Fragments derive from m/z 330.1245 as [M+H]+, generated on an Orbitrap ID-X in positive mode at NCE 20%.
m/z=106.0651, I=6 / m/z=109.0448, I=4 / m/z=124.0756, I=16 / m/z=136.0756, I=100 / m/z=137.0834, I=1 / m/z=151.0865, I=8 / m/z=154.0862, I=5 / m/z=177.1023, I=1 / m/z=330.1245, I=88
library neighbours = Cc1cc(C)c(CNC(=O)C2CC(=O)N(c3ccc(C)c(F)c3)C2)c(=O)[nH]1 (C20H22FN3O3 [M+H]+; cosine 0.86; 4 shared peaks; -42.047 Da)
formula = C17H16FN3O3
fragments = 136.0756 C8H10NO+; 124.0756 C7H10NO+; 109.0448 C7H6F+; 106.0651 C7H8N+
groups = methoxy, benzene ring, pyridine, aryl fluoride
smiles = c1cc(Cc2noc(=O)n2Cc2nc(C)ccc2OC)ccc1F
